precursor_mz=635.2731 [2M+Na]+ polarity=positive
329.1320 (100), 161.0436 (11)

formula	C11H17F3N6O
fragments	161.0436 C5H6N4NaO+
smiles	Cn1cnc(CNC(=O)N2CCN(CC(F)(F)F)CC2)n1
instrument	Bruker timsTOF Pro 2
collision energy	60 eV
ccs	247.4
